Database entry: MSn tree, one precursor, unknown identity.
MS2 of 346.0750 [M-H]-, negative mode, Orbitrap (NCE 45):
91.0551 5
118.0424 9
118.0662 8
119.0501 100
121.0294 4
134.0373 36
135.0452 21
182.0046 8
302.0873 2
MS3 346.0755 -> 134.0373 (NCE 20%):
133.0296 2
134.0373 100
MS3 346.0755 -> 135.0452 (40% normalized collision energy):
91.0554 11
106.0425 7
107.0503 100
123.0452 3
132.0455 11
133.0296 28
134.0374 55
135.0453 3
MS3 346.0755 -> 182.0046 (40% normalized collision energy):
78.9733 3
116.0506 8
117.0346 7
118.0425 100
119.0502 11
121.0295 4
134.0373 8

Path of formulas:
C17H16NO5S- -(C9H10NO3S)-> C8H6O2-
C17H16NO5S- -(C9H9NO3S)-> C8H7O2-
C17H16NO5S- -(C9H10NO2)-> C8H6O3S-
FORMULA: C17H17NO5S
SMILES: O=S(=O)(NCCc1cccc(C(=O)O)c1)c1ccc2c(c1)CCO2
NAME: 3-[2-(2,3-dihydro-1-benzofuran-5-sulfonamido)ethyl]benzoic acid
